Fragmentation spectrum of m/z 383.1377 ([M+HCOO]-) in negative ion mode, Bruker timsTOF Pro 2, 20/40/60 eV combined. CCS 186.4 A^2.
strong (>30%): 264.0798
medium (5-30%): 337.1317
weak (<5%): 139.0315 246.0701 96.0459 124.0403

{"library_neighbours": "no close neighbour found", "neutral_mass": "338.1397", "formula": "C17H23ClN2O3", "fragments": "337.1317 C17H22ClN2O3-; 264.0798 C14H15ClNO2-", "neutral_losses": "CH2O2 (formic acid from the adduct) to 337.1317", "rdbe": "7", "groups": "amide; alcohol; benzene ring; piperidine; aryl chloride", "smiles": "CNC(=O)CC1(O)CCCN(C(=O)c2cc(C)c(Cl)cc2C)C1"}
